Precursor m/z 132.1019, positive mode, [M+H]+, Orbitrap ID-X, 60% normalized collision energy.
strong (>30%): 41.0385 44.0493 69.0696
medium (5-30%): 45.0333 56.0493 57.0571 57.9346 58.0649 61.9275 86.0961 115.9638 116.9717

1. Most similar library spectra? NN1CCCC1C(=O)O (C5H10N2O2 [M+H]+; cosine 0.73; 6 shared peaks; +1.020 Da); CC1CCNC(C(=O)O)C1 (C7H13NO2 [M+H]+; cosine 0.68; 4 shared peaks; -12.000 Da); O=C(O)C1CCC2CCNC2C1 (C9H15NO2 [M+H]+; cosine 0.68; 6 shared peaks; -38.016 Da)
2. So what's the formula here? C6H13NO2
3. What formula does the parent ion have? C6H14NO2+
4. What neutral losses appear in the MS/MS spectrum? CH2O2 (formic acid (or H2O + CO)) to 86.0961
5. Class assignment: Amino acids, peptides, and analogues
6. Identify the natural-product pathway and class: Amino acids and Peptides; Small peptides; Aminoacids
7. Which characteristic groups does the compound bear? carboxylic acid, primary amine
8. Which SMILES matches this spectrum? CCC(C)C(N)C(=O)O
9. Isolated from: Caenorhabditis elegans, Homo sapiens, among others
